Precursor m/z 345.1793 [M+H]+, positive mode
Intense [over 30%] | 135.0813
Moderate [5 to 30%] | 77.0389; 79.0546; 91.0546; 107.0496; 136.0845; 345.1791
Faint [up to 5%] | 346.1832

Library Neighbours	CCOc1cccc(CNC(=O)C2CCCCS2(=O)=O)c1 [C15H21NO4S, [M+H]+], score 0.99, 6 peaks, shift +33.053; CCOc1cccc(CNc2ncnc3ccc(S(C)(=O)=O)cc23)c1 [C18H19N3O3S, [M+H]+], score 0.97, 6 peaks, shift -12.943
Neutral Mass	344.1712
Formula	C17H23F3N2O2
Diagnostic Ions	91.0546 = benzyl/tropylium, 77.0389 = phenyl
Groups	amide; tertiary amine; benzene ring; piperidine; trifluoromethyl
Smiles	CCOc1cccc(CN2CC(NC(C)=O)CCC2C(F)(F)F)c1
Instrument	Bruker timsTOF Pro 2
Collision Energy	20/40/60 eV combined
Ccs	174.8
